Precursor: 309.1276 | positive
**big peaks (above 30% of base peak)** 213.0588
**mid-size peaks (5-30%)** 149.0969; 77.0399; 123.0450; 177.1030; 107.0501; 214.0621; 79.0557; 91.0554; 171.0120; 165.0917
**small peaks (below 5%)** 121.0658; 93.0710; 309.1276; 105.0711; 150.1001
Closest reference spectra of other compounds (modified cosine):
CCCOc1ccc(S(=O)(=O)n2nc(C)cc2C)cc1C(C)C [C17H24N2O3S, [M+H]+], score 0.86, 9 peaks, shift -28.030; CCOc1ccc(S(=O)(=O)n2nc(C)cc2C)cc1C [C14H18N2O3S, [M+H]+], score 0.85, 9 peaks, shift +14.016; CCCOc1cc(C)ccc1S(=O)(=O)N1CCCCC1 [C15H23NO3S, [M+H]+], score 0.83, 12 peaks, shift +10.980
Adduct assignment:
[M+H]+
Calculate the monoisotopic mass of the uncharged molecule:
308.1195
Possible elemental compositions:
C8H20N8OS2 (+0.6 ppm), C13H14F2N6O (+2.0 ppm), C15H20N2O3S (+2.8 ppm), C13H17FN6S (-5.3 ppm), C15H23ClF2S (+8.5 ppm); 41 CHNOPSFCl formulas within 10 ppm
Which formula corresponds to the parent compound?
C15H20N2O3S
What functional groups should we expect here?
benzene ring; pyrazole
Candidate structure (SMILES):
CCCOc1ccc(S(=O)(=O)n2nc(C)cc2C)cc1C
Instrument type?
Bruker timsTOF Pro 2
Which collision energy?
20/40/60 eV combined
CCS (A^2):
173.4
